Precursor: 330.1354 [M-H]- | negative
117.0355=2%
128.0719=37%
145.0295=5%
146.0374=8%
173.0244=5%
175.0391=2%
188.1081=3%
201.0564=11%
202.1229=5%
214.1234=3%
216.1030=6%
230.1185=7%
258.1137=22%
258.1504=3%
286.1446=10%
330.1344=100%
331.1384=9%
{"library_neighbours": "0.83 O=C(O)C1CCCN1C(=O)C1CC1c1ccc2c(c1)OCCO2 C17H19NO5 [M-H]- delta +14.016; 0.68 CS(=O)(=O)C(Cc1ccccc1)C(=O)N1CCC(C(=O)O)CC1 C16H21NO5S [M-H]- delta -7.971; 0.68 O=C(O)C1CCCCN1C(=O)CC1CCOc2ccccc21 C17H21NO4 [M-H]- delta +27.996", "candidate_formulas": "C19H25NS2 (-0.5 ppm), C18H21NO5 (+2.1 ppm), C12H23F2NO7 (-4.8 ppm); 43 CHNOPSFCl formulas within 10 ppm", "formula": "C18H21NO5", "fragments": "286.1446 C17H20NO3-, 258.1137 C15H16NO3-, 230.1185 C14H16NO2-, 216.1030 C13H14NO2-, 201.0564 C12H9O3-, 146.0374 C9H6O2-, 145.0295 C9H5O2-, 128.0719 C6H10NO2-", "neutral_losses": "CO2 (carbon dioxide) to 286.1446", "groups": "carboxylic acid; amide; benzene ring; piperidine", "name": "1-[2-(2,3-dihydro-1,4-benzodioxin-6-yl)cyclopropanecarbonyl]piperidine-2-carboxylic acid", "smiles": "O=C(O)C1CCCCN1C(=O)C1CC1c1ccc2c(c1)OCCO2", "instrument": "Bruker timsTOF Pro 2", "collision_energy": "20/40/60 eV combined", "ccs": "190.2"}
